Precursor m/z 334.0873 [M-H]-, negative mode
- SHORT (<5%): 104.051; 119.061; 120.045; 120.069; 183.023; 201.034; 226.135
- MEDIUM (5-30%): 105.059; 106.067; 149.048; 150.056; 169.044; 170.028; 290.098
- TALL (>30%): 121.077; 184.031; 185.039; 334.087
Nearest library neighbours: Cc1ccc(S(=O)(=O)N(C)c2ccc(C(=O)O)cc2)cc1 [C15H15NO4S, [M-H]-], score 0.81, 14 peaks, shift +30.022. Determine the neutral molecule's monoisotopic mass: 335.0940. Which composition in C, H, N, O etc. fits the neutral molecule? C15H17N3O4S. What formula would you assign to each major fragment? 290.098 C14H16N3O2S-, 185.039 C7H9N2O2S-, 184.031 C7H8N2O2S-, 121.077 C7H9N2-, 106.067 C7H8N-. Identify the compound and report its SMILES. CN(c1ccc(C(=O)O)cc1)S(=O)(=O)c1cnc2n1CCCC2. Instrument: Bruker timsTOF Pro 2. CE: stepped 20/40/60 eV. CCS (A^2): 174.7.
